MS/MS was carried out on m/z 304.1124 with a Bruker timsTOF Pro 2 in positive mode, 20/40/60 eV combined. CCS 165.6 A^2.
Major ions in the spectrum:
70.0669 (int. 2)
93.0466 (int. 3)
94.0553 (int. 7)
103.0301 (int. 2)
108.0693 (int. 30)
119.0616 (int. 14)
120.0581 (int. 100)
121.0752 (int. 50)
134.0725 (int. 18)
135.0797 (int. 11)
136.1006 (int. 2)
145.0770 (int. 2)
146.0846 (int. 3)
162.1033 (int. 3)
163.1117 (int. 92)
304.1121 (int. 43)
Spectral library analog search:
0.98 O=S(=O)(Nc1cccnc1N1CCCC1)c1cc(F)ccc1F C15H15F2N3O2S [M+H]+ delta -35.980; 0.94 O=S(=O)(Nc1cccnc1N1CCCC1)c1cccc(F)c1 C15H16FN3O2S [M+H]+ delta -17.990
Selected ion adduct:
[M+H]+
Molecular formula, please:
C15H17N3O2S
Assign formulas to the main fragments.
162.1033 C9H12N3+, 146.0846 C9H10N2+, 134.0725 C7H8N3+, 121.0752 C7H9N2+, 119.0616 C7H7N2+, 108.0693 C6H8N2+
Diagnostic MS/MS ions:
70.0669 = pyrrolinium (proline/pyrrolidine immonium)
Name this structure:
N-[2-(pyrrolidin-1-yl)pyridin-3-yl]benzenesulfonamide
Any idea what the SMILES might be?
O=S(=O)(Nc1cccnc1N1CCCC1)c1ccccc1
